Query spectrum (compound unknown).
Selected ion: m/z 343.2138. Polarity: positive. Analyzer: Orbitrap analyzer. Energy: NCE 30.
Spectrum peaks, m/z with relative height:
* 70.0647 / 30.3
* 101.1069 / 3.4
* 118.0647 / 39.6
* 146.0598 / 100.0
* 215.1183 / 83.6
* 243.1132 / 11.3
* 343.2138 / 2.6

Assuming [M+H]+, subtracting the adduct gives 343.2138 - 1.0073 = 342.2065 Da for the neutral.
Within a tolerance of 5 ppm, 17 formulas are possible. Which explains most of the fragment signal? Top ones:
C19H26N4O2 +2.8 ppm, 100%
C9H24F2N10O2 +3.9 ppm, 48%
C11H30N6O4S +4.7 ppm, 48%
Taking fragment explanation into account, C19H26N4O2 ranks highest (+2.8 ppm; RDBE 9).
Fragment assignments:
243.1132 C14H15N2O2+, loss of C5H12N2
215.1183 C13H15N2O+, loss of C6H12N2O
146.0598 C9H8NO+, loss of C10H19N3O
118.0647 C8H8N+, loss of C11H19N3O2
70.0647 C4H8N+, loss of C15H19N3O2; pyrrolinium (proline/pyrrolidine immonium)
Substructure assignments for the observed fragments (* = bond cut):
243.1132 *C(=O)C1CCCN1C(=O)C1CC1c1ccncc1
215.1183 *C1CCCN1C(=O)C1CC1c1ccncc1
146.0598 *C(=O)C1CC1c1ccncc1
118.0647 *C1CC1c1ccncc1
Here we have rac-1-methyl-4-{1-[(1R,2R)-2-(pyridin-4-yl)cyclopropanecarbonyl]pyrrolidine-2-carbonyl}piperazine, C19H26N4O2, whose SMILES is c1cc(C2CC2C(=O)N2CCCC2C(=O)N2CCN(C)CC2)ccn1.
